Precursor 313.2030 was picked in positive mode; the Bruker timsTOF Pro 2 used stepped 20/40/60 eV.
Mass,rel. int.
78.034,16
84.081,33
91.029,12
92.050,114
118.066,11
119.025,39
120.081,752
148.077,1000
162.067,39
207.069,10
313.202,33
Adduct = [M+H]+
Formula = C18H24N4O
Groups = amide; pyridine; piperidine; pyrazole
Smiles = Cc1cnn(C2CCCN(C(=O)CCCc3ccccn3)C2)c1
